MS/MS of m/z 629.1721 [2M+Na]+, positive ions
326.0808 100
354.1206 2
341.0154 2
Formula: C16H14FNO4
Instrument: Bruker timsTOF Pro 2
Collision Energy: 40 eV
Ccs: 236.4
